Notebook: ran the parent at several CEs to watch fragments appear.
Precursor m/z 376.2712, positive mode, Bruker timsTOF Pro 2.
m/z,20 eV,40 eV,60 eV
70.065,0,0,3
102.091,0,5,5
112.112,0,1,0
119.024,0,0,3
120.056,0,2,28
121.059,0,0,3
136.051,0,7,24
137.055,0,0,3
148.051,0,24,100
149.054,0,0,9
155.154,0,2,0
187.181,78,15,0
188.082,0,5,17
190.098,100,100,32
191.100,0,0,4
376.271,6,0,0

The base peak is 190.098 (C10H12N3O+) when the collision energy is low and 148.051 (C7H6N3O+) when it is high.
Q: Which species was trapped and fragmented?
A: [M+H]+
Q: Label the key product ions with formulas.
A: 190.098 C10H12N3O+; 188.082 C10H10N3O+; 187.181 C10H23N2O+; 148.051 C7H6N3O+; 136.051 C6H6N3O+; 120.056 C6H6N3+
Q: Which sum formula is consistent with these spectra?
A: C20H33N5O2
Q: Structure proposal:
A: CCCC1CN(C(=O)Nc2cccnc2N2CCCC2)CCN1CCOC
